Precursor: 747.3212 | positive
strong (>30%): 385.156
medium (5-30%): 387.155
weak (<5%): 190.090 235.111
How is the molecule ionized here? [2M+Na]+
Which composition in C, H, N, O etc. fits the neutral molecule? C19H26N2O3S
Sum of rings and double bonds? 8
Does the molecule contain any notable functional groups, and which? amide, sulfonamide, benzene ring, pyrrolidine
Please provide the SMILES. CCCCS(=O)(=O)N1CCCC1C(=O)N1C2CCC1c1ccccc12
MS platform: Bruker timsTOF Pro 2
Collision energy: 40 eV
CCS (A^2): 273.1
